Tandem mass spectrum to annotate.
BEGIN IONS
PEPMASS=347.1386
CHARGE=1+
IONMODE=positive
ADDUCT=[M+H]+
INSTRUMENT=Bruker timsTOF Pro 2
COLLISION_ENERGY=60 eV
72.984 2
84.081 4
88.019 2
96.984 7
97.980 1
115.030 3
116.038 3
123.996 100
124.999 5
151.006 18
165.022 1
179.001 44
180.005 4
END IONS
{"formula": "C16H19ClN6O", "smiles": "c1cc(C(=O)N(CC2CCCN2)C2CC2)c(Cl)cc1-n1cnnn1"}
